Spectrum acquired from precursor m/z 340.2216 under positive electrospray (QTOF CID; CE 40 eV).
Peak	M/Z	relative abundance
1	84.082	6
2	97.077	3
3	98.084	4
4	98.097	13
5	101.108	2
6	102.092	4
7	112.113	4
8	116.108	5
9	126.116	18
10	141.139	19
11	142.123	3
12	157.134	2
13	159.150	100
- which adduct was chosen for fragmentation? [M+H]+
- What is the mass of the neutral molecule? 339.2134
- Precursor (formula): C15H29F3N3O2+
- Write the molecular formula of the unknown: C15H28F3N3O2
- What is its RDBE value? 2
- What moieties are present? alcohol; tertiary amine; urea; piperazine; trifluoromethyl
- What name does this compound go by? 4-(2-hydroxypropyl)-2-methyl-N-(1,1,1-trifluoro-3-methylpentan-2-yl)piperazine-1-carboxamide
- Any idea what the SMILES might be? C1(C)CN(CC(C)O)CCN1C(=O)NC(C(C)CC)C(F)(F)F
